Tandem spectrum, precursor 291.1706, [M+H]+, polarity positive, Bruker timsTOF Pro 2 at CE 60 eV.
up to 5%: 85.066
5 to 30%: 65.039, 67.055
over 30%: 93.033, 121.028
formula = C16H22N2O3
groups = amide; primary amine; benzene ring; pyrrolidine
name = (3S)-1-{4-[(oxolan-2-yl)methoxy]benzoyl}pyrrolidin-3-amine
smiles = C(=O)(c1ccc(OCC2CCCO2)cc1)N1CCC(N)C1
